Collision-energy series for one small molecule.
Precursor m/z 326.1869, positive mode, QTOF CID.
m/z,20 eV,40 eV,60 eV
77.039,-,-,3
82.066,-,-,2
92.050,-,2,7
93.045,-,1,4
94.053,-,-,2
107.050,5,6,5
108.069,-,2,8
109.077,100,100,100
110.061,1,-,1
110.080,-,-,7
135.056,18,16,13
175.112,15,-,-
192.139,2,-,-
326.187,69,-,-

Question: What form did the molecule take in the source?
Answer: [M+H]+
Question: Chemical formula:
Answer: C19H23N3O2
Question: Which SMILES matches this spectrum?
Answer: Cc1cnccc1NC(=O)NCc1ccccc1OC1CCCC1
Question: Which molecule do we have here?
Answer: 1-{[2-(cyclopentyloxy)phenyl]methyl}-3-(3-methylpyridin-4-yl)urea
